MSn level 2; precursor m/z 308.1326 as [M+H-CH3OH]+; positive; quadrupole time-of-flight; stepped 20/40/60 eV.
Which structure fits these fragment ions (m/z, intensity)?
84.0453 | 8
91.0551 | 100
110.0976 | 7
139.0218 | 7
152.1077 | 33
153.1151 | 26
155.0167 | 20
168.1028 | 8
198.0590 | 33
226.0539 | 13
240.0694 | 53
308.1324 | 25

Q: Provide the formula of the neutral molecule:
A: C17H25NO4S
Q: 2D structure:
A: COC1CCCC1C1COCCN1S(=O)(=O)c1ccccc1C
